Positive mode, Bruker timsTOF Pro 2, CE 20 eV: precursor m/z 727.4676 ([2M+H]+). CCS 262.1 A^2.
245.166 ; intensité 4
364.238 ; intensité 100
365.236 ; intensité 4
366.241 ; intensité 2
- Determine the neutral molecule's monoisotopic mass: 363.2311
- Give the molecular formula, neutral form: C23H29N3O
- Deduce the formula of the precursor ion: C46H59N6O2+
- Annotated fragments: 364.238 C23H30N3O+, 245.166 C15H21N2O+
- Proposed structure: C(=O)(NC)c1cccc(CN2CCC(CN3CCc4ccccc43)CC2)c1
